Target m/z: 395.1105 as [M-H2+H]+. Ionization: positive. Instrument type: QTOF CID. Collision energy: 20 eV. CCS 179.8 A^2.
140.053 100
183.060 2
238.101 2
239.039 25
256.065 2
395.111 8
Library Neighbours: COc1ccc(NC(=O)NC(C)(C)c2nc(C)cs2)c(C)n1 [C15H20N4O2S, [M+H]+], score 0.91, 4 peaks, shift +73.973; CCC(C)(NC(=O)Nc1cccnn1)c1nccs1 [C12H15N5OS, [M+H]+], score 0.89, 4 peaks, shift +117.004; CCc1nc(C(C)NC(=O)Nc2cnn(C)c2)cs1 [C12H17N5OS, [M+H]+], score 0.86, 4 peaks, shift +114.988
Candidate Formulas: C18H22ClFN4OS (+0.5 ppm), C18H16N6O5 (+1.7 ppm), C18H16F4N4O2 (-5.2 ppm), C14H26FN4O2PS2 (-7.6 ppm), C17H30Cl2N2S2 (-9.8 ppm); 175 CHNOPSFCl formulas within 10 ppm
Formula: C18H22ClFN4OS
Name: 1-[1-(4-chloro-3-fluorophenyl)pyrrolidin-3-yl]-3-[2-(5-methyl-1,3-thiazol-2-yl)propan-2-yl]urea
Smiles: Cc1cnc(C(C)(C)NC(=O)NC2CCN(c3ccc(Cl)c(F)c3)C2)s1
